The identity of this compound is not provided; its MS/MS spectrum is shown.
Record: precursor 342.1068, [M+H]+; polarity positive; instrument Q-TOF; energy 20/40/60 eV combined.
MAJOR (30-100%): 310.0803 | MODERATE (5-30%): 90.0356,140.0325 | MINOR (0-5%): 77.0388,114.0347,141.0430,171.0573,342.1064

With [M+H]+ as the ion type, we get M = 342.1068 - 1.0073 = 341.0995.
With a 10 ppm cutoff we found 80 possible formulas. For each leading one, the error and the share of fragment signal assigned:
C15H14F3N3O3 +2.3 ppm, 100%
C13H11N9O3 +3.0 ppm, 100%
C17H15N3O5 -4.8 ppm, 100%
The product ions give C15H14F3N3O3 and C13H11N9O3 the same support; formula: C15H14F3N3O3 (+2.3 ppm, RDBE 9).
Peak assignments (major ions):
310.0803 C14H11F3N3O2+, loss of methanol (CH4O)
141.0430 C9H5N2+, loss of C6H10F3NO3
140.0325 C4H5F3NO+, loss of C11H10N2O2
77.0388 C6H5+, loss of C9H10F3N3O3; phenyl
Product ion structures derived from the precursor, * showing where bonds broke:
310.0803 *C(=O)c1cc(C(=O)N(C)CC(F)(F)F)n(-c2ccccc2)n1
141.0430 *c1cc(*)n(-c2ccccc2)n1
140.0325 *C(=O)N(C)CC(F)(F)F
77.0388 *c1ccccc1
Confirmed: COC(=O)c1cc(C(=O)N(C)CC(F)(F)F)n(-c2ccccc2)n1 (C15H14F3N3O3).
